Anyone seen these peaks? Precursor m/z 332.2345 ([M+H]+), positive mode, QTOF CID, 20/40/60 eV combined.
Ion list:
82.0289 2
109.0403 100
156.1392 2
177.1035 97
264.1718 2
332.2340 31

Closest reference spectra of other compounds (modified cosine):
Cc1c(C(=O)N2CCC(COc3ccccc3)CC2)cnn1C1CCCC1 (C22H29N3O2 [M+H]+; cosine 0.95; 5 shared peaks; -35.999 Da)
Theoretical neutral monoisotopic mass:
331.2260
Q: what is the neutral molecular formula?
C19H29N3O2
Which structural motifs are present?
amide, piperidine, pyrazole
Any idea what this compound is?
1-(1-cyclopentyl-5-methyl-1H-pyrazole-4-carbonyl)-4-(oxolan-2-yl)piperidine
2D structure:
Cc1c(C(=O)N2CCC(C3CCCO3)CC2)cnn1C1CCCC1
